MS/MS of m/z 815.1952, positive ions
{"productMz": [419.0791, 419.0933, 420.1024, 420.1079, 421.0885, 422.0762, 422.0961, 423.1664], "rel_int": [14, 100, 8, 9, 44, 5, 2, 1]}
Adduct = [2M+Na]+
Formula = C17H21ClN4O3S
Instrument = Bruker timsTOF Pro 2
Collision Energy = 40 eV
